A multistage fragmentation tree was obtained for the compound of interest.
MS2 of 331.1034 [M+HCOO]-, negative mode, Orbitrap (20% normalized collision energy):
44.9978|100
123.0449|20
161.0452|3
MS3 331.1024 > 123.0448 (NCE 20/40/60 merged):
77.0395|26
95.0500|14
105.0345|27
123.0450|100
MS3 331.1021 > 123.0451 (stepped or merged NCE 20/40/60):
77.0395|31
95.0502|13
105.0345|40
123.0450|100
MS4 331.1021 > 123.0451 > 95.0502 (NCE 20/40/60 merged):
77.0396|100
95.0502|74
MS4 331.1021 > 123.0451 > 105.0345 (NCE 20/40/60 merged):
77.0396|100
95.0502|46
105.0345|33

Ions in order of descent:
C14H19O9- -(C7H12O7)-> C7H7O2- -(CO)-> C6H7O-
C14H19O9- -(C7H12O7)-> C7H7O2- -(H2O)-> C7H5O-
- State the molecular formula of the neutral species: C13H18O7
- Compound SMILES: OCc1ccc(OC2OC(CO)C(O)C(O)C2O)cc1
- Name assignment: Gastrodin
- Dominant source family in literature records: Orchidaceae
